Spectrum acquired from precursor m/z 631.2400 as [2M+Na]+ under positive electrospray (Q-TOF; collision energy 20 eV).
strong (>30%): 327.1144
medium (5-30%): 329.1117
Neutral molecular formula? C16H20N2O2S
